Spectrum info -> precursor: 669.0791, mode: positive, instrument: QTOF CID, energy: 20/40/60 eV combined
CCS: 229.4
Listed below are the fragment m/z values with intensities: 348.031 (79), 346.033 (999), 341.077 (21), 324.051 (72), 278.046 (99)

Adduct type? [2M+Na]+. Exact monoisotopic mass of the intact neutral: 323.0439. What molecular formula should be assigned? C12H12F3NO4S. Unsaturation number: 6. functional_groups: carboxylic acid; sulfonamide; benzene ring; pyrrolidine; trifluoromethyl. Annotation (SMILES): O=S(=O)(c1ccccc1C(F)(F)F)N1CCCC1C(=O)O.
